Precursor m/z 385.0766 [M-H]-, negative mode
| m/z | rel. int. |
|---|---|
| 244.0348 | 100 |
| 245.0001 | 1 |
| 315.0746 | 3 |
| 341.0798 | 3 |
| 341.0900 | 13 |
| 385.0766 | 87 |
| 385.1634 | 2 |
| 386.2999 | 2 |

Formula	C18H15FN4O3S
Smiles	O=C(O)C1CCCN1C(=O)c1nc(-c2cccs2)n(-c2ccc(F)cc2)n1
Instrument	Bruker timsTOF Pro 2
Collision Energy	20 eV
Ccs	197.7
